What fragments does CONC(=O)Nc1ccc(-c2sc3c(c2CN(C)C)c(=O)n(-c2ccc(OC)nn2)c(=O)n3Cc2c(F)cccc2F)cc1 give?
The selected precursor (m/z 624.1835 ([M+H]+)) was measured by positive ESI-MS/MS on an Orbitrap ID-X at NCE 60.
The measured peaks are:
[127.0355, 26.0] <C7H5F2+>; [137.0347, 2.8]; [152.0457, 100.0]; [199.0328, 5.8]; [226.0205, 3.1]; [227.0280, 35.9]; [242.0381, 2.3]; [335.0595, 2.3]
